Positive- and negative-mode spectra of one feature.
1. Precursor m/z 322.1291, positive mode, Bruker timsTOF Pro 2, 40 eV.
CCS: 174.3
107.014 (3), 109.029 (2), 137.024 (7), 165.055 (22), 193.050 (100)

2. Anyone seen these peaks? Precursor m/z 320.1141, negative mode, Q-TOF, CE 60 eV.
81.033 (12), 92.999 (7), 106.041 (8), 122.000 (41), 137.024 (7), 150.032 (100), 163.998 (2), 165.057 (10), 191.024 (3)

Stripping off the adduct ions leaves 321.1218 from 322.1291 as [M+H]+, 321.1214 from 320.1141 as [M-H]-.
Elemental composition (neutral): C16H19NO6
Which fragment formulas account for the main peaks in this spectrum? from the [M-H]- precursor, 150.032 C8H6O3-; 137.024 C7H5O3-; 122.000 C6H2O3-; 106.041 C7H6O-; 81.033 C5H5O-
What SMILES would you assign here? COc1cc(C(=O)N2CCCC(C(=O)O)C2)cc2c1OCCO2
Give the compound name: 1-(8-methoxy-2,3-dihydro-1,4-benzodioxine-6-carbonyl)piperidine-3-carboxylic acid
